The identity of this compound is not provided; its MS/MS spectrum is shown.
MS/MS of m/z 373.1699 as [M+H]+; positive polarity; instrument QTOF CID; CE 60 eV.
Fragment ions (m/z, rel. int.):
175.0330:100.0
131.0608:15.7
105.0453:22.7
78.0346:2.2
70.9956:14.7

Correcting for [M+H]+, the parent compound comes out at 373.1699 - 1.0073 = 372.1626 Da.
formula_candidates=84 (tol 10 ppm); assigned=C19H24N4O2S; error=+1.7 ppm; rdbe=10
Diagnostic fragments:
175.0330 C9H7N2S+, loss of C10H18N2O2
131.0608 C8H7N2+, loss of C11H18N2O2S
105.0453 C6H5N2+, loss of C13H20N2O2S
Annotation: O=C(N1CCCC1)C1(O)CCCN(Cc2cnc(-c3ccccn3)s2)C1, C19H24N4O2S
